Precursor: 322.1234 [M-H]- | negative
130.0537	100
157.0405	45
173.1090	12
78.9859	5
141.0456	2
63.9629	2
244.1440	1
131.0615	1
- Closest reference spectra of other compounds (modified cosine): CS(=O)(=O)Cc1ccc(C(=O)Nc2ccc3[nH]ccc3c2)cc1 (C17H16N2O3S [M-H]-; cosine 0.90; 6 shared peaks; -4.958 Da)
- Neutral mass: 323.1304
- Based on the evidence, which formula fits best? C15H21N3O3S
- Determine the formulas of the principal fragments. 173.1090 C11H13N2-, 157.0405 C9H5N2O-, 130.0537 C8H6N2-, 78.9859 CH3O2S-
- Groups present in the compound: amide, sulfonamide, benzene ring, indole
- What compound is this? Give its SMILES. CCCn1ccc2ccc(NC(=O)CN(C)S(C)(=O)=O)cc21
- MS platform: Bruker timsTOF Pro 2
- CE: 60 eV
- CCS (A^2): 189.8
